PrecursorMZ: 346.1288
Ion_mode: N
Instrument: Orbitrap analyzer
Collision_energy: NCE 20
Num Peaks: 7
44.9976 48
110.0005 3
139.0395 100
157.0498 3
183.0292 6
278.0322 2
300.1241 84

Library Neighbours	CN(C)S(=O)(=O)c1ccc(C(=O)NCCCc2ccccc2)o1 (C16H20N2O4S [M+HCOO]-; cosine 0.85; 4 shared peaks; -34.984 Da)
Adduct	[M+HCOO]-
Formula	C17H19NO4
Fragments	300.1241 C17H18NO4-; 139.0395 C7H7O3-; 110.0005 C5H2O3-
Smiles	o1cc(OCC)c(=O)cc1C(=O)NCCCc1ccccc1
